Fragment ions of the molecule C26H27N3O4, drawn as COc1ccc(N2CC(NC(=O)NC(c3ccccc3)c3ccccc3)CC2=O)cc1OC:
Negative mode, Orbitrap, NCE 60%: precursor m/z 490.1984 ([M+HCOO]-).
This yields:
{44.9977, 100} {41.9980, 46} {203.0579, 40} {188.0344, 24} {218.0815, 9} {92.0500, 8} {148.0398, 4} {160.0524, 3}
